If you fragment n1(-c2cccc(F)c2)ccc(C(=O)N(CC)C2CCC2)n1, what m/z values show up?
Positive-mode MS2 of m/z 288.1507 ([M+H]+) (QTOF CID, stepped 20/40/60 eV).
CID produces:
107.0300 | 6.9 / 134.0409 | 21.5 / 160.0442 | 10.3 = C9H5FN2+ / 189.0465 | 100.0 = C10H6FN2O+ / 234.1042 | 55.0 = C12H13FN3O+
288.1510 | 12.4 = C16H19FN3O+
